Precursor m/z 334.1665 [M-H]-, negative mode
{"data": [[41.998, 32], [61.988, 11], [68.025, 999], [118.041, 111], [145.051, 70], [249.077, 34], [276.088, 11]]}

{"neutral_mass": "335.1746", "formula": "C19H21N5O", "precursor_ion": "C19H20N5O-", "diagnostic_ions": "41.998 = cyanate", "groups": "amide, benzene ring, pyridine", "smiles": "CC(C)(C)C(NC(=O)c1ccnc(-n2cncn2)c1)c1ccccc1", "instrument": "Orbitrap ID-X", "collision_energy": "NCE 60"}
